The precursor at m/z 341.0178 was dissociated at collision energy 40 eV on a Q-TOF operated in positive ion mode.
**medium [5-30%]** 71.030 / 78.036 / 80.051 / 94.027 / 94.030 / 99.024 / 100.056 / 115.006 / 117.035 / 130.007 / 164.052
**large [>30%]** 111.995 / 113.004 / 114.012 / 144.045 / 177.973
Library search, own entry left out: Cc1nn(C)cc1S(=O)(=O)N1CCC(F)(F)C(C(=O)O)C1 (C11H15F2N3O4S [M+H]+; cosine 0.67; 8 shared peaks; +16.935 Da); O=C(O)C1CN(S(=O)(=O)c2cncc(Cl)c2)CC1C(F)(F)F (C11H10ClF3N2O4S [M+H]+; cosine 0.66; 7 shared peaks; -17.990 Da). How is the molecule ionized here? [M+H]+. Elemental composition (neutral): C11H11ClF2N2O4S. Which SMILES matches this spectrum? O=C(O)C1CN(S(=O)(=O)c2cncc(Cl)c2)CCC1(F)F.
